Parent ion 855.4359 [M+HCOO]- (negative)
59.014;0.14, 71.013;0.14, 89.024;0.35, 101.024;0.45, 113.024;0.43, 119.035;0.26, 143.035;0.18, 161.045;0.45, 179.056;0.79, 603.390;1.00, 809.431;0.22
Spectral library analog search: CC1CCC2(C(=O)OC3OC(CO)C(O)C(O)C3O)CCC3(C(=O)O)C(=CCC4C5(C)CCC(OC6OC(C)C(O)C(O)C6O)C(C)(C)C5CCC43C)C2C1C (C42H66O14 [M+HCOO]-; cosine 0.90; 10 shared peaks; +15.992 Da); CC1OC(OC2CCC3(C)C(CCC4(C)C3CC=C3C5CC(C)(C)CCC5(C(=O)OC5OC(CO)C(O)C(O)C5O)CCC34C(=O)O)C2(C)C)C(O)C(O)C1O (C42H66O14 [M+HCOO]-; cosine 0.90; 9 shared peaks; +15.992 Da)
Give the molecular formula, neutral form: C42H66O15
Compound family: Prenol lipids / Terpene glycosides
Which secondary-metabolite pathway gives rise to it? Terpenoids / Triterpenoids / Ursane and Taraxastane triterpenoids
Any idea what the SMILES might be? CC1CCC2(C(=O)OC3OC(CO)C(O)C(O)C3O)CCC3(C(=O)O)C(=CCC4C5(C)CCC(OC6OC(CO)C(O)C(O)C6O)C(C)(C)C5CCC43C)C2C1C
Instrument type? Orbitrap ID-X
CE: 15% (normalized)
